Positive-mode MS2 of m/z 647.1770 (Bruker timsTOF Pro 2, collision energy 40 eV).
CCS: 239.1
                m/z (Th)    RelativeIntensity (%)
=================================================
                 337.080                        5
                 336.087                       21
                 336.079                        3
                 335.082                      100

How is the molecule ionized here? [2M+Na]+. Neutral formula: C17H16N2O2S.
